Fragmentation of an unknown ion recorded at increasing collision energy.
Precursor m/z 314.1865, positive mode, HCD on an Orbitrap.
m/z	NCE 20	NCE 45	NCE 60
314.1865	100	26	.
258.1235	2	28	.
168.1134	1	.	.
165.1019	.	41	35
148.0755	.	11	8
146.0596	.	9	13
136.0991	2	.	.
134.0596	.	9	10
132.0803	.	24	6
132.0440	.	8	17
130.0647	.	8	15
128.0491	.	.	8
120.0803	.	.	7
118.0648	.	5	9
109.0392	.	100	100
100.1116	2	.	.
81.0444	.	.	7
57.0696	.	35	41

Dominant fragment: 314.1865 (C18H24N3O2+) at low energy, 109.0392 (C5H5N2O+) at high energy.
How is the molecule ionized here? [M+H]+
Which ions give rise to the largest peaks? 258.1235 C14H16N3O2+, 165.1019 C9H13N2O+, 148.0755 C9H10NO+, 146.0596 C9H8NO+, 132.0803 C9H10N+, 132.0440 C8H6NO+, 130.0647 C9H8N+, 109.0392 C5H5N2O+
Which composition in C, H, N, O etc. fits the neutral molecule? C18H23N3O2
Which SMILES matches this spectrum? Cn1nc(C(C)(C)C)cc1C(=O)N1CC(CO)c2ccccc21
